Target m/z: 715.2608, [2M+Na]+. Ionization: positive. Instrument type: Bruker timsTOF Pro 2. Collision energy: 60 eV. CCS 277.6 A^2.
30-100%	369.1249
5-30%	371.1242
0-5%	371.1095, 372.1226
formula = C18H22N2O3S
